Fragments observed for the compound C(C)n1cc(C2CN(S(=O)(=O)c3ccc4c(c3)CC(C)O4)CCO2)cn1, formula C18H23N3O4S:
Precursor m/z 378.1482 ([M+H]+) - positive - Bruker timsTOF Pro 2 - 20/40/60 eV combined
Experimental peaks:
above 30% of base peak	133.065 150.103 181.122 378.149
5-30%	79.054 97.076 121.072 123.092 149.060 164.119 180.114 197.028
CCS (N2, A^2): 192.6
